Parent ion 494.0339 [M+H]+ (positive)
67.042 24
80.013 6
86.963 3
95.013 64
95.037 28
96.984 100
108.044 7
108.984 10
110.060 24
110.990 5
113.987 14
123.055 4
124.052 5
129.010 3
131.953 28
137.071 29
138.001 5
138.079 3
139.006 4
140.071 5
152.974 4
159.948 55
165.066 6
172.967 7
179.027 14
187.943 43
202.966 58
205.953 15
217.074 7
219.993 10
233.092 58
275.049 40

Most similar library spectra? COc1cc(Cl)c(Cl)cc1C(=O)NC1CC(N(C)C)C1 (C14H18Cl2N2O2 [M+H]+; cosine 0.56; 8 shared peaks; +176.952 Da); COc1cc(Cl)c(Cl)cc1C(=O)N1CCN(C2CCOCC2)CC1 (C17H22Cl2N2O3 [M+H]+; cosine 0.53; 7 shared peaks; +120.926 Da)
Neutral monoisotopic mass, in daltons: 493.0266
Possible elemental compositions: C21H17Cl2N3O5S (+0.1 ppm), C13H18Cl2F5N3O5S (+0.4 ppm), C16H7F3N9O5P (+1.3 ppm), C16H17Cl2F4N3O4S (+2.7 ppm), C25H6ClF2N7O (-4.9 ppm); 246 CHNOPSFCl formulas within 5 ppm
Neutral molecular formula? C21H17Cl2N3O5S
What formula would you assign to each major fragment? 275.049 C13H11N2O3S+; 233.092 C12H13N2O3+; 202.966 C8H5Cl2O2+; 187.943 C7H2Cl2O2+; 159.948 C6H2Cl2O+; 137.071 C7H9N2O+; 131.953 C5H2Cl2+; 95.013 C5H3O2+
What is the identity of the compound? N-[3-({[(3,5-dichloro-2-methoxybenzoyl)amino]carbothioyl}amino)-4-methoxyphenyl]-2-furamide
Report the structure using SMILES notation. COc1ccc(NC(=O)c2ccco2)cc1NC(=S)NC(=O)c1cc(Cl)cc(Cl)c1OC
Instrument: Orbitrap ID-X, MSn scans merged into one pseudo-MS2
Collision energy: NCE 20/30/40/60 merged
